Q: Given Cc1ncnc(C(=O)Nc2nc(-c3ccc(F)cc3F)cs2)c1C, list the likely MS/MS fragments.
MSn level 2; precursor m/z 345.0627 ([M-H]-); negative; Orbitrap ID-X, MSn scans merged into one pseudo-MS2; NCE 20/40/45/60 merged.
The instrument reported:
mz | Rel. Int.
41.0143 | 3
41.9983 | 4
107.0614 | 2
120.0255 | 2
145.0207 | 4
168.9928 | 7
175.0623 | 42
190.0005 | 5
191.0083 | 100
325.0559 | 5
345.0625 | 46
